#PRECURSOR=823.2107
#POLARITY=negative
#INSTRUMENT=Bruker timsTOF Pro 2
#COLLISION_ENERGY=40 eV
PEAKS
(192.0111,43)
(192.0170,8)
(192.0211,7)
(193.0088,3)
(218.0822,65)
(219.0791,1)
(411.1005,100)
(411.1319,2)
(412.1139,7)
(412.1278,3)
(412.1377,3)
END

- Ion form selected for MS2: [2M-H]-
- Elemental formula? C21H20N2O5S
- Formula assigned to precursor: C42H39N4O10S2-
- Product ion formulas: 218.0822 C12H12NO3-
- Give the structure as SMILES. Cc1ccc(CC(CNC(=O)c2ccc(NC(=O)c3ccco3)s2)C(=O)O)cc1
- Compound: 3-{[5-(furan-2-amido)thiophen-2-yl]formamido}-2-[(4-methylphenyl)methyl]propanoic acid
